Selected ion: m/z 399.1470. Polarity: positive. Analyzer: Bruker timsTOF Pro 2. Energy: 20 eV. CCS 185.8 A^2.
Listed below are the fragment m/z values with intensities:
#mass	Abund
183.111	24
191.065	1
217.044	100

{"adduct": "[M+H]+", "neutral_mass": "398.1388", "candidate_formulas": "C18H21F3N4OS (+2.3 ppm), C19H23FO8 (+5.1 ppm), C18H26F4OS2 (+9.1 ppm), C19H24ClF5O (-9.7 ppm); 151 CHNOPSFCl formulas within 10 ppm", "formula": "C18H21F3N4OS", "fragments": "217.044 C11H9N2OS+, 183.111 C7H14F3N2+", "groups": "tertiary amine, urea, pyridine, pyrrolidine, thiophene, trifluoromethyl", "smiles": "Cc1ccc(-c2ncccc2NC(=O)NCC2CCN(CC(F)(F)F)C2)s1", "name": "1-[2-(5-methylthiophen-2-yl)pyridin-3-yl]-3-{[1-(2,2,2-trifluoroethyl)pyrrolidin-3-yl]methyl}urea"}
